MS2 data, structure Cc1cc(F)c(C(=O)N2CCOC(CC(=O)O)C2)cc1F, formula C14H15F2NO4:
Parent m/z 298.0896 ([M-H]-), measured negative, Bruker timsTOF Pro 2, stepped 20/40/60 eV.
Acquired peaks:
(86.0242, 9) (87.0235, 10) (107.0299, 46) (127.0362, 100) (171.0270, 48) (189.0587, 15) (190.0667, 14) (204.0826, 27) (214.0674, 8) (216.0815, 9) (234.0937, 19) (298.0889, 14).
